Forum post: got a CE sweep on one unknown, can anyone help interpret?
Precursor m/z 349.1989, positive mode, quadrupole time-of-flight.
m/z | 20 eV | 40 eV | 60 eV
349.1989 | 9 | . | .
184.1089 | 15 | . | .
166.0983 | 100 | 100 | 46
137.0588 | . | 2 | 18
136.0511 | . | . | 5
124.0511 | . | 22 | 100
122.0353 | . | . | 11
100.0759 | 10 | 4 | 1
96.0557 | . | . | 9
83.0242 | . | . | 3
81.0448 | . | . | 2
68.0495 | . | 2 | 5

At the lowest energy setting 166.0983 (C8H12N3O+) is the base peak; at the highest, 124.0511 (C5H6N3O+) is.
{"adduct": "[M+H]+", "formula": "C16H24N6O3", "smiles": "CCCc1cc(NC(=O)N2CC(OC)CC2c2nc(C)no2)n(C)n1"}
